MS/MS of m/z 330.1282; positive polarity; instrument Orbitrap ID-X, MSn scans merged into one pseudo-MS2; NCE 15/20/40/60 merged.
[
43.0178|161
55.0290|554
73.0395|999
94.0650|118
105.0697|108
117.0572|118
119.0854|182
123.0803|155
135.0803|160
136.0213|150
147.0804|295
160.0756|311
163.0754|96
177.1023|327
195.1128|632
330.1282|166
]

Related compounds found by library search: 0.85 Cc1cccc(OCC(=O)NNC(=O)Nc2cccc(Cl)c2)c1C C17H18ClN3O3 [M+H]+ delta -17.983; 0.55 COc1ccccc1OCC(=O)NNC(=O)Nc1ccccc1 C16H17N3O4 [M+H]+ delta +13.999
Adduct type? [M+H]+
State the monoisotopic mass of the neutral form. 329.1198
Anyone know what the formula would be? C17H19N3O2S
What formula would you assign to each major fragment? 195.1128 C10H15N2O2+, 177.1023 C10H13N2O+, 160.0756 C10H10NO+, 73.0395 C2H5N2O+, 55.0290 C2H3N2+
Suggested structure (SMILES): Cc1ccc(C)c(OCC(=O)NNC(=S)Nc2ccccc2)c1
